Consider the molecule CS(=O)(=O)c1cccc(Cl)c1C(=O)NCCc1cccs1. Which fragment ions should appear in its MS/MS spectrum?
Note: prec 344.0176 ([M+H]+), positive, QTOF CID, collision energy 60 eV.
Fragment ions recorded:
ProductMz	I
137.9869	100
125.9864	64
109.9919	64
185.9542	56
216.9729	36
154.9887	10
125.0165	9
111.0279	8
111.0240	8
153.9833	8
99.0007	6
